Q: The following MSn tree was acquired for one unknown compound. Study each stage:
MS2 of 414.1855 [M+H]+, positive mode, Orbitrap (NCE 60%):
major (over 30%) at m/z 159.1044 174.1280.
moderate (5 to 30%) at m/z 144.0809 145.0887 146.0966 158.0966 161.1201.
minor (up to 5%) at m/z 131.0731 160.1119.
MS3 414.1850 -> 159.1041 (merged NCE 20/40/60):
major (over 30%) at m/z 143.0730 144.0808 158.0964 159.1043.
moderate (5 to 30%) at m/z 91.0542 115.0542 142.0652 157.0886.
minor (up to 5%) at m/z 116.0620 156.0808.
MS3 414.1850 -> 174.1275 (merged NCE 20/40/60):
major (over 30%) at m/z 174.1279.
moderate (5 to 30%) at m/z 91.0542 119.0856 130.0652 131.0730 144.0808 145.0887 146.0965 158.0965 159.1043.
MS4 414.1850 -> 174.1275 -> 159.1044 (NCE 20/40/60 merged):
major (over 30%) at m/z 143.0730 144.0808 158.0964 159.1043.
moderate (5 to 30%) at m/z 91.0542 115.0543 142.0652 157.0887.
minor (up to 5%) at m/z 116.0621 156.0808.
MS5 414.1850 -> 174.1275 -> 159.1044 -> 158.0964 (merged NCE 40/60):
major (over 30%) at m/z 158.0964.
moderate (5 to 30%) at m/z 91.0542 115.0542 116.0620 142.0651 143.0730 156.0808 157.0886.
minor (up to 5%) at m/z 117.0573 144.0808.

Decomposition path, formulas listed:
C22H28N3O3S+ -(C11H15N2O3S)-> C11H13N+
C22H28N3O3S+ -(C10H12N2O3S)-> C12H16N+ -(CH3)-> C11H13N+ -(H)-> C11H12N+
Q: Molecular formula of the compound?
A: C22H27N3O3S
Q: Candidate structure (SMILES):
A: c1(C)cc(C)c2c(c1)N(CC(=O)N1c3ccc(S(N)(=O)=O)cc3CC1C)CCC2
